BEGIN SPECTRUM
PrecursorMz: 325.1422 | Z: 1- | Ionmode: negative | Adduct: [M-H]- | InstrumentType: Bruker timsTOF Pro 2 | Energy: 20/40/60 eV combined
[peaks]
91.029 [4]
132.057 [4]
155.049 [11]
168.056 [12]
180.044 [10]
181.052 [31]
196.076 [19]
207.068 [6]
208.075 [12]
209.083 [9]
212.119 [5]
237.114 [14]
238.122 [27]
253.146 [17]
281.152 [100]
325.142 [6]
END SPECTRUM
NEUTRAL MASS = 326.1491
FORMULA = C16H18N6O2
PRECURSOR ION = C16H17N6O2-
NEUTRAL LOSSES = CO2 (carbon dioxide) to 281.152
GROUPS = carboxylic acid; pyridine; pyrazole
SMILES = Cn1cc(C=Cc2cc(C(=O)O)c3cnn(C(C)CC)c3n2)nn1
